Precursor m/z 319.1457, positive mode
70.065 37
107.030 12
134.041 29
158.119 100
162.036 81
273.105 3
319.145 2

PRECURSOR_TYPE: [M+H]+. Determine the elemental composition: C17H19FN2O3. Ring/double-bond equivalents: 9. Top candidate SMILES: CCOC(=O)CC1CCCN1C(=O)c1c[nH]c2cc(F)ccc12. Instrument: Bruker timsTOF Pro 2. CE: 20/40/60 eV combined. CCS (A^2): 175.4.
